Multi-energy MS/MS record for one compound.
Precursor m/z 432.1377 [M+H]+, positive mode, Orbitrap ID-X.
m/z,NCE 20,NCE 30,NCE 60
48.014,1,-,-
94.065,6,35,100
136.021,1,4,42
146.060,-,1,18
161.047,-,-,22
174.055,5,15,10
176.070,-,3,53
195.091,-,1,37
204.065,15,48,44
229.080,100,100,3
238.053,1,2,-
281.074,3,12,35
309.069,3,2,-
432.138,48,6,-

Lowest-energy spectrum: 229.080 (C13H13N2S+) on top. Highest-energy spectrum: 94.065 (C6H8N+) on top.
Q: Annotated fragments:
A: 281.074 C16H13N2OS+, 229.080 C13H13N2S+, 204.065 C11H10NO3+, 195.091 C13H11N2+, 176.070 C10H10NO2+, 174.055 C10H8NO2+, 161.047 C9H7NO2+, 146.060 C9H8NO+
Q: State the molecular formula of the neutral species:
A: C24H21N3O3S
Q: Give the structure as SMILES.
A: S1C(=Nc2ccccc2)N(c2ccccc2)C(=O)C1CC(=O)Nc1ccccc1OC
